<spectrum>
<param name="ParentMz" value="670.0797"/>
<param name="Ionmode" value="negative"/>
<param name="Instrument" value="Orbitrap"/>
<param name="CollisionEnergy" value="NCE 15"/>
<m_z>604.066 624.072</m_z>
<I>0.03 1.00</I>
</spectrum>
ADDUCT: [M+HCOO]-
FORMULA: C26H17ClF9N3O3
FRAGMENTS: 624.072 C26H16ClF9N3O3-
SMILES: FC(F)(F)c1cc(Cl)cc(C2(C(F)(F)F)CC(c3ccc(C(=O)NCC(=O)NCC(F)(F)F)c4ccccc34)=NO2)c1
NAME: Afoxolaner
